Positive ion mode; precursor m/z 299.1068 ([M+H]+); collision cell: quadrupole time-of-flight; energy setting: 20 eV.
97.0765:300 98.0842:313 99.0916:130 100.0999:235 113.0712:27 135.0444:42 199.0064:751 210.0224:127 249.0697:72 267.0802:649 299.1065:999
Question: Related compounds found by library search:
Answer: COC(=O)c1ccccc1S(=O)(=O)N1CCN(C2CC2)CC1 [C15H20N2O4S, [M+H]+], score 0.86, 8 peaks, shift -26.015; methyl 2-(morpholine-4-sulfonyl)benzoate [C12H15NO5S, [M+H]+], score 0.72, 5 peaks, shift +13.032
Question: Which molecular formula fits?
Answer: C13H18N2O4S
Question: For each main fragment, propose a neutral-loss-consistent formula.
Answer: 267.0802 C12H15N2O3S+, 249.0697 C12H13N2O2S+, 210.0224 C9H8NO3S+, 199.0064 C8H7O4S+, 100.0999 C5H12N2+, 99.0916 C5H11N2+, 98.0842 C5H10N2+, 97.0765 C5H9N2+
Question: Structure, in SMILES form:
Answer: COC(=O)c1ccccc1S(=O)(=O)N1CCN(C)CC1
